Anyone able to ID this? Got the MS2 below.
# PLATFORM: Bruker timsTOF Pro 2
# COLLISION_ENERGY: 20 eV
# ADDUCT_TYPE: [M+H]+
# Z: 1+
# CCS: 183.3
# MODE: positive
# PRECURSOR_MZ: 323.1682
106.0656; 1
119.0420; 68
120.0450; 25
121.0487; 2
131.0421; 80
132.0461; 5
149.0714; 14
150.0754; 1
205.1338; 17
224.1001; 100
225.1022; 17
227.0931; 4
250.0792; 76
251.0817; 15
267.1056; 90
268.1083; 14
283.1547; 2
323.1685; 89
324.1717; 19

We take [M+H]+, so the intact neutral weighs 323.1682 - 1.0073 = 322.1609 Da.
Considering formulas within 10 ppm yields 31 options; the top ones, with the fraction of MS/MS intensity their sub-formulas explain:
C16H20F2N4O +1.3 ppm, 85%
C11H18N10O2 -1.5 ppm, 59%
C10H22N6O6 +2.6 ppm, 49%
C12H27N4O2PS +5.2 ppm, 52%
C9H17F3N10 +6.0 ppm, 75%
C16H20F2N4O explains the most fragment signal, so it is taken as the formula (+1.3 ppm, 8 rings plus double bonds).
Fragment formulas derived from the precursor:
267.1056 C12H13F2N4O+, loss of butene (C4H8)
250.0792 C12H10F2N3O+, loss of C4H11N
227.0931 C12H11N4O+, loss of C4H10F2
224.1001 C11H12F2N3+, loss of C5H9NO
205.1338 C12H17N2O+, loss of C4H4F2N2
149.0714 C8H9N2O+, loss of C8H12F2N2
131.0421 C5H5F2N2+, loss of C11H16N2O
119.0420 C4H5F2N2+, loss of C12H16N2O
Q: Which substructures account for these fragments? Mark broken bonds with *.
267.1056 *NC(=O)c1ccc(NCc2nccn2C(F)F)cc1
250.0792 *C(=O)c1ccc(NCc2nccn2C(F)F)cc1
224.1001 *c1ccc(NCc2nccn2C(F)F)cc1
205.1338 *CNc1ccc(C(=O)NC(C)(C)C)cc1
Pretty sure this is N-tert-butyl-4-({[1-(difluoromethyl)-1H-imidazol-2-yl]methyl}amino)benzamide, C16H20F2N4O, SMILES CC(C)(C)NC(=O)c1ccc(NCc2nccn2C(F)F)cc1.
